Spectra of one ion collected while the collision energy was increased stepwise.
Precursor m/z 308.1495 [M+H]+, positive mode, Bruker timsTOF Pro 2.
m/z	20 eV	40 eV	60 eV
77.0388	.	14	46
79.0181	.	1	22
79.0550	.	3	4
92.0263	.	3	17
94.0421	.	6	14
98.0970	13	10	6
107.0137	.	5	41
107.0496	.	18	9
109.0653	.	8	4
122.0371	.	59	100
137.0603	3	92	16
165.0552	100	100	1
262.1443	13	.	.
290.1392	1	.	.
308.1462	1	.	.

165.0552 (C9H9O3+) dominates at low energy and 122.0371 (C7H6O2+) at high energy.
{"fragments": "262.1443 C15H20NO3+, 165.0552 C9H9O3+, 137.0603 C8H9O2+, 122.0371 C7H6O2+, 107.0496 C7H7O+, 98.0970 C6H12N+, 94.0421 C6H6O+, 92.0263 C6H4O+", "formula": "C16H21NO5", "smiles": "COc1cc(OC)cc(C(=O)NC2(C(=O)O)CCCCC2)c1"}
